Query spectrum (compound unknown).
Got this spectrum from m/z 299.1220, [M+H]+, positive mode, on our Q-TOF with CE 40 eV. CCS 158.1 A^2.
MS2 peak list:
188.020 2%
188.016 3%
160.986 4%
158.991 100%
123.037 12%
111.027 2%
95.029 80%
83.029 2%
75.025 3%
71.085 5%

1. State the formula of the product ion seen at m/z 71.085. C5H11+
2. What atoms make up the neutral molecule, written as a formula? C14H19FN2O2S
3. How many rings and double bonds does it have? 6
4. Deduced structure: CC(C)(C)CN(CCC#N)S(=O)(=O)c1ccccc1F
